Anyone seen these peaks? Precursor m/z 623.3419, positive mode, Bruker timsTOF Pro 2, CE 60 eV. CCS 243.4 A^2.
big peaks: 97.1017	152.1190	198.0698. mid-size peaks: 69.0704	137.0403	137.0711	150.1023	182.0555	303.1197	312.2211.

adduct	[2M+H]+
formula	C15H25N3O2S
groups	sulfonamide, piperidine, pyrazole
smiles	CC1CC(C)(CS(=O)(=O)N2CCCC(c3ccn[nH]3)C2)C1
name	1-[(1,3-dimethylcyclobutyl)methanesulfonyl]-3-(1H-pyrazol-5-yl)piperidine
